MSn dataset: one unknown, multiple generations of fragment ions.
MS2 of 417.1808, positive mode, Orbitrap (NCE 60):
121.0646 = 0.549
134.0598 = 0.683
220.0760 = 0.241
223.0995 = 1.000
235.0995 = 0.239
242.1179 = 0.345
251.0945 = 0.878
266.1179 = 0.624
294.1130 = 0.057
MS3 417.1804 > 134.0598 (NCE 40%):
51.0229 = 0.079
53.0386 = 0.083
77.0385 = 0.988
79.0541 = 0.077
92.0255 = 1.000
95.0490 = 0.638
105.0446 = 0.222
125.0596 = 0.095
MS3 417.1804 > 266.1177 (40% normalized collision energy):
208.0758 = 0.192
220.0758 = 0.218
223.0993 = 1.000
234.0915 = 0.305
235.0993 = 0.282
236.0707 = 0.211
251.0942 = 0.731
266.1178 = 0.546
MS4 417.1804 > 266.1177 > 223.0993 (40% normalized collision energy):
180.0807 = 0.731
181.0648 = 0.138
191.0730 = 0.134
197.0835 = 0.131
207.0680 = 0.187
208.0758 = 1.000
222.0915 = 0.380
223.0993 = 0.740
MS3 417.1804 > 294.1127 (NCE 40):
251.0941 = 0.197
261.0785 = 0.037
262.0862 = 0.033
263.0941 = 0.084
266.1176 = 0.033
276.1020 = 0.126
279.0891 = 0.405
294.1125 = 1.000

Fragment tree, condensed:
C25H25N2O4+ -(C17H17NO3)-> C8H8NO+
C25H25N2O4+ -(C8H9NO2)-> C17H16NO2+ -(C2H3O)-> C15H13NO+
C25H25N2O4+ -(C7H9NO)-> C18H16NO3+
Adduct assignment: [M+H]+. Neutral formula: C25H24N2O4. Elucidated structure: COc1ccc(NC2=CC(c3cccc(OC)c3)N(c3ccc(OC)cc3)C2=O)cc1.
